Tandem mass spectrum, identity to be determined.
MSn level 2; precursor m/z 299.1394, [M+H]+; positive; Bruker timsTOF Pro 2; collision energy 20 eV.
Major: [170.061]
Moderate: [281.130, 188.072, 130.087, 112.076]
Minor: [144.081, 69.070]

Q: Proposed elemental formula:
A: C17H18N2O3
Q: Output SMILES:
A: O=C(NC1CCCC1C(=O)O)c1ccc(-c2ccccc2)[nH]1
